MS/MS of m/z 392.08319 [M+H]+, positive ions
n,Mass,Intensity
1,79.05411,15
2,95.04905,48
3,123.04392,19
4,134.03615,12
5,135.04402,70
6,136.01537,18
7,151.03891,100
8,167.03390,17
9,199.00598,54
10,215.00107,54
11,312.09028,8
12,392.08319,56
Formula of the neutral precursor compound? C15H21NO7S2. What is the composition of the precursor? C15H22NO7S2+. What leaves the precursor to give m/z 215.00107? C7H15NO2S. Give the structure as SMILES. O(C)c1ccc(S(=O)(=O)N2CCCC(S(C)(=O)=O)CC2)cc1C(=O)O. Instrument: Orbitrap ID-X. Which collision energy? merged NCE 20/45/60.
